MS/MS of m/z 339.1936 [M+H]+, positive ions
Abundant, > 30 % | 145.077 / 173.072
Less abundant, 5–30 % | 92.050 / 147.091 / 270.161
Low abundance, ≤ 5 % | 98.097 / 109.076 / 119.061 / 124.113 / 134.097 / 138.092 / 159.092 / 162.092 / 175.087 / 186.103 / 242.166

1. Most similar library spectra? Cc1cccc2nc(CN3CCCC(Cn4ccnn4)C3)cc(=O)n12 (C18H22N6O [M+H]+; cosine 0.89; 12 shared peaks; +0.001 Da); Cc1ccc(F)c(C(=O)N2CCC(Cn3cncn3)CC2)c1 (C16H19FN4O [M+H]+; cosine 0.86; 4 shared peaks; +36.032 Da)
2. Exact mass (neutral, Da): 338.1855
3. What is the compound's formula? C18H22N6O
4. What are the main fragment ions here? 270.161 C16H20N3O+, 173.072 C10H9N2O+, 145.077 C9H9N2+
5. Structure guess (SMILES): n1nccn1CC1CCN(Cc2cc(=O)n3c(C)cccc3n2)CC1
6. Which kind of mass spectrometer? Bruker timsTOF Pro 2
7. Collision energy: 40 eV
8. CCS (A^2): 177.5
